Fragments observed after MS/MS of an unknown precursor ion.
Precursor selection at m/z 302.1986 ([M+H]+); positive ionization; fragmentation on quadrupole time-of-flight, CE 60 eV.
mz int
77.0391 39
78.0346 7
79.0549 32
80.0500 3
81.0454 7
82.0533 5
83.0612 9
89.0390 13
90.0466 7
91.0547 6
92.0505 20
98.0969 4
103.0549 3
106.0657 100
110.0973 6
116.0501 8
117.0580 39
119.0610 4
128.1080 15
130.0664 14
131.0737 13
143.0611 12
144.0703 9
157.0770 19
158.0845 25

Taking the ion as [M+H]+, the neutral mass is 302.1986 - 1.0073 = 301.1913 Da.
Candidate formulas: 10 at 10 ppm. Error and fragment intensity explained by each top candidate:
C13H24FN5O2 -0.3 ppm, 78%
C14H28N3O2P -2.0 ppm, 77%
C16H23N5O +3.5 ppm, 90%
C13H27N5OS -7.7 ppm, 57%
Note: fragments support C16H23N5O best. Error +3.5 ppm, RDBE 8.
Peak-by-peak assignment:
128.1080 C7H14NO+, loss of C9H10N4
106.0657 C7H8N+, loss of C9H16N4O
92.0505 C6H6N+, loss of C10H18N4O
90.0466 C7H6+, loss of C9H18N5O
89.0390 C7H5+, loss of C9H19N5O
79.0549 C6H7+, loss of C10H17N5O
77.0391 C6H5+, loss of C10H19N5O
Answer: C16H23N5O, Cc1ncccc1Cn1cc(CN2CC(C)OC(C)C2)nn1
